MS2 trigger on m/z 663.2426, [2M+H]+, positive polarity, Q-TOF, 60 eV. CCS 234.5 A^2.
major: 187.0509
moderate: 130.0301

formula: C16H17N3O5
fragments: 187.0509 C10H7N2O2+; 130.0301 C8H4NO+
smiles: n1c(C)noc1-c1ccccc1C(=O)N1CCOC(CC(=O)O)C1
